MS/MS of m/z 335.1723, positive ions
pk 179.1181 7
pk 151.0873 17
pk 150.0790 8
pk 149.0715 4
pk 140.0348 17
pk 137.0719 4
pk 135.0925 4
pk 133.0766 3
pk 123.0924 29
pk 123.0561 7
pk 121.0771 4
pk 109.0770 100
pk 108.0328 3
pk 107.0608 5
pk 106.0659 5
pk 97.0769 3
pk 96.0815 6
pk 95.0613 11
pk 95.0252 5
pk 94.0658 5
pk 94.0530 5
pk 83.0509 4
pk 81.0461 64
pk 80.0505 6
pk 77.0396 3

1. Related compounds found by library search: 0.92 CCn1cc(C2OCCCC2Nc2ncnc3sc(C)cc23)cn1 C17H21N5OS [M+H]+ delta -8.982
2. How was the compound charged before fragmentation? [M+H]+
3. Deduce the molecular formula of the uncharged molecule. C16H22N4O4
4. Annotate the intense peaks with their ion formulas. 151.0873 C8H11N2O+; 140.0348 C6H6NO3+; 123.0924 C7H11N2+; 109.0770 C6H9N2+; 81.0461 C4H5N2+
5. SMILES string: CCn1cc(C2OCCCC2NC(=O)c2cc(COC)on2)cn1
6. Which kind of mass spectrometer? Bruker timsTOF Pro 2
7. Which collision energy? 60 eV
8. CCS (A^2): 183.7
